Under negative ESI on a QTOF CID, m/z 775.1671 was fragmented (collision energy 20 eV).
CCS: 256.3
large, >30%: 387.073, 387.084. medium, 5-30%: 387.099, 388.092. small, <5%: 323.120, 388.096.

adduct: [2M-H]-
formula: C14H20N4O5S2
